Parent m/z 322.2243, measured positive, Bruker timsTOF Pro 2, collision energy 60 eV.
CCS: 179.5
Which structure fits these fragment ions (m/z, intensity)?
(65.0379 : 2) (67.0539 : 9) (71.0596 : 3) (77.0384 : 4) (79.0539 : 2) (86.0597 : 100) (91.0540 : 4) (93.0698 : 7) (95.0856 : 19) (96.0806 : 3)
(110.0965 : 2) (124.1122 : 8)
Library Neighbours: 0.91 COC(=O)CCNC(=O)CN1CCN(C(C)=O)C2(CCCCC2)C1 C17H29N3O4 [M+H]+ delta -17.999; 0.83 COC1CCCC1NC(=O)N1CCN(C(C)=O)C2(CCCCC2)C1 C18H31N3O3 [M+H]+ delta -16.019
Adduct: [M+H]+
Formula: C16H27N5O2
Name: 1-(4-{[3-(dimethylamino)-1,2,4-oxadiazol-5-yl]methyl}-1,4-diazaspiro[5.5]undecan-1-yl)ethan-1-one
Smiles: CN(C)c1noc(CN2CCN(C(C)=O)C3(CCCCC3)C2)n1
